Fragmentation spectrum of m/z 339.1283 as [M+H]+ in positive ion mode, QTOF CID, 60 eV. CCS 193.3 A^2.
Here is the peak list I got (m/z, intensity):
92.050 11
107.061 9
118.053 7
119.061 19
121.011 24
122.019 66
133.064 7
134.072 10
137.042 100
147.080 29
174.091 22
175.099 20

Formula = C18H18N4OS
Groups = amide; thioether; benzene ring
Smiles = CSc1ccc(CC(=O)Nc2cccc(-c3n[nH]c(C)n3)c2)cc1
Name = N-[3-(5-methyl-1H-1,2,4-triazol-3-yl)phenyl]-2-[4-(methylsulfanyl)phenyl]acetamide
